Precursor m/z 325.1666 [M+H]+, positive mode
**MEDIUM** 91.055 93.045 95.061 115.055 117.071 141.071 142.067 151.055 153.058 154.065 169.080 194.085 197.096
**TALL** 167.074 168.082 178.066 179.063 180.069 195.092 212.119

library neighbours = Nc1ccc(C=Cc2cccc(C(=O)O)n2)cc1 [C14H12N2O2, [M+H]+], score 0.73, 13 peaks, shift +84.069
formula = C18H20N4O2
diagnostic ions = 91.055 = benzyl/tropylium
smiles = Cc1ccccc1C(N)C(=O)Nc1ccc(NC(=O)C2CC2)nc1
instrument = Bruker timsTOF Pro 2
collision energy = 60 eV
